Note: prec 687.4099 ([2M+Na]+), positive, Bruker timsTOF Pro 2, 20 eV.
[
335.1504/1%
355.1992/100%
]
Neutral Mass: 332.2100
Formula: C19H28N2O3
Fragments: 355.1992 C19H28N2NaO3+
